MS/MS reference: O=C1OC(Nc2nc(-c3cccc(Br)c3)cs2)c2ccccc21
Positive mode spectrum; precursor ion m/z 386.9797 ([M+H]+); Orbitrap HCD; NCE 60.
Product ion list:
mass	height	assignment
105.0332	232	C7H5O+
133.0282	595	C8H5O2+
203.0728	233
219.0680	1000
220.0344	420
297.9866	636
298.9535	255
